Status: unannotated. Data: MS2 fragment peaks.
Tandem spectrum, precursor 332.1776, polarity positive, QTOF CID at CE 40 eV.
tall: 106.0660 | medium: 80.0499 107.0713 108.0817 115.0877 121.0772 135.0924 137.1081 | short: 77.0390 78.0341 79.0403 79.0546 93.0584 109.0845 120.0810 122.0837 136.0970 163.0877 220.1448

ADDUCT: [M+H]+
DIAGNOSTIC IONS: 77.0390 = phenyl
FORMULA: C18H22FN3O2
SMILES: c1ccc(OC(C)CNC(=O)N(C)C(C)c2cccnc2)cc1F
